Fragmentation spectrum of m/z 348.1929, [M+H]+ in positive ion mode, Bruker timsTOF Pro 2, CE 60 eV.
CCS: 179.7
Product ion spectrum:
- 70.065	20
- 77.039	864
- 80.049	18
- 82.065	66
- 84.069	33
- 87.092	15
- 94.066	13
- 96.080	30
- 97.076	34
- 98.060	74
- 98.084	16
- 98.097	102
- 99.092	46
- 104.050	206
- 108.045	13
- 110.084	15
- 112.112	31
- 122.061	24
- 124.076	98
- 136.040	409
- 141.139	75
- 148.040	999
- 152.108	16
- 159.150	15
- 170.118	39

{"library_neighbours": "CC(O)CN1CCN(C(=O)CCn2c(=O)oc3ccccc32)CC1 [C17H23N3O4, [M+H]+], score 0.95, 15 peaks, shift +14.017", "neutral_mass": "347.1845", "formula": "C18H25N3O4", "fragments": "148.040 C8H6NO2+; 141.139 C8H17N2+; 136.040 C7H6NO2+; 124.076 C7H10NO+; 104.050 C7H6N+; 98.097 C6H12N+; 98.060 C5H8NO+; 77.039 C6H5+", "diagnostic_ions": "77.039 = phenyl", "rdbe": "8", "smiles": "CCC(O)CN1CCN(C(=O)CCn2c(=O)oc3ccccc32)CC1"}
